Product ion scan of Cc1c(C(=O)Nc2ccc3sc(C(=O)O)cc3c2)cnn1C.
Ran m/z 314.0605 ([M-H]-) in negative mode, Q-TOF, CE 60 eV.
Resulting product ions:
{"msms": {"147.0158": 100, "148.0252": 54, "174.0015": 29}}
CCS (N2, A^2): 275.4
